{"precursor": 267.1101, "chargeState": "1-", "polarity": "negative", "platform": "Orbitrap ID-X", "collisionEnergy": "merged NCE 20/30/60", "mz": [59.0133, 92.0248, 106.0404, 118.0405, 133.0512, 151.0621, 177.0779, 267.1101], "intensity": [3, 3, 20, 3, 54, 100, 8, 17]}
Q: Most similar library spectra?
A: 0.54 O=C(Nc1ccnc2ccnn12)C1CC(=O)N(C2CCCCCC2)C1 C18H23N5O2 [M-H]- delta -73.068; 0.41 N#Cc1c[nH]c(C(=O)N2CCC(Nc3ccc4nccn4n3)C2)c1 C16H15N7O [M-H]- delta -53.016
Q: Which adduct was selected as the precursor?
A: [M-H]-
Q: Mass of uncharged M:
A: 268.1172
Q: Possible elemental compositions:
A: C11H16N4O4 (+0.8 ppm), C11H22ClFN2S (-0.9 ppm), C9H18F2N4OS (+1.6 ppm), C12H12N8 (-4.2 ppm), C13H23Cl2F (+4.8 ppm); 7 CHNOPSFCl formulas within 5 ppm
Q: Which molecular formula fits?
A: C11H16N4O4
Q: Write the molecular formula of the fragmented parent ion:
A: C11H15N4O4-
Q: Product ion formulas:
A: 177.0779 C8H9N4O-, 151.0621 C6H7N4O-, 106.0404 C5H4N3-
Q: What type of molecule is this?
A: Organoheterocyclic compounds / Imidazodiazepines
Q: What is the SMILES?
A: OCC1OC(n2cnc3c2NC=NCC3O)CC1O
Q: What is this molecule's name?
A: pentostatin
Q: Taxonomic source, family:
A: Streptomycetaceae
